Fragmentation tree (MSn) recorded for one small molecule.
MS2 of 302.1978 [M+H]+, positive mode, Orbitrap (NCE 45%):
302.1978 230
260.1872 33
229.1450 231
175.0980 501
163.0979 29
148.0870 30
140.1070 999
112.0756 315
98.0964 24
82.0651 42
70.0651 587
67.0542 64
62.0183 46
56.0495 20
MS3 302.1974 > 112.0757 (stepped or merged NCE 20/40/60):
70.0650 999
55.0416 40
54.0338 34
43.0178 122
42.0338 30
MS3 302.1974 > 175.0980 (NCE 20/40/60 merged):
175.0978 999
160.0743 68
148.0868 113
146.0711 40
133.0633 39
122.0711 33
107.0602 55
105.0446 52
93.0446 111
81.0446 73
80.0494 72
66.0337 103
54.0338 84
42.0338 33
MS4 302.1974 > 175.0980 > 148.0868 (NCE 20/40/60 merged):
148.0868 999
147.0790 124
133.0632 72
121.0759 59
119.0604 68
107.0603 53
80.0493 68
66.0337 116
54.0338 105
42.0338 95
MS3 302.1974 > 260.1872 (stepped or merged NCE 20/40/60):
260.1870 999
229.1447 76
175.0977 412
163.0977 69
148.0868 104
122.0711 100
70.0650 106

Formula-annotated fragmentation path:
C16H24N5O+ -(C10H14N4)-> C6H10NO+
C16H24N5O+ -(C7H13NO)-> C9H11N4+ -(CHN)-> C8H10N3+
C16H24N5O+ -(C2H2O)-> C14H22N5+
1. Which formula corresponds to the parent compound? C16H23N5O
2. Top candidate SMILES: CC(=O)N(C)C1CCN(c2cc(C)nc3cc(C)nn23)CC1
